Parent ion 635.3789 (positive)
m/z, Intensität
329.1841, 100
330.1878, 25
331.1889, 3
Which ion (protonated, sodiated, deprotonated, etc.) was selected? [2M+Na]+. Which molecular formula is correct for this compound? C17H26N2O3. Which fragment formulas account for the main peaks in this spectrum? 329.1841 C17H26N2NaO3+. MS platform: Bruker timsTOF Pro 2. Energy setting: 60 eV. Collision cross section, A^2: 253.4.
